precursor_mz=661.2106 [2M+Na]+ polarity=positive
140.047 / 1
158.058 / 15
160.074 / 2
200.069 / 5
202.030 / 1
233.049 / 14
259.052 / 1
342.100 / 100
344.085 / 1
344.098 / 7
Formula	C14H17N5O2S
Fragments	158.058 C8H9NNaO+
Groups	amide, methoxy, thioether, benzene ring
Smiles	COc1ccccc1CNC(=O)CSc1nnnn1C1CC1
Instrument	Bruker timsTOF Pro 2
Collision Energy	stepped 20/40/60 eV
Ccs	242.0
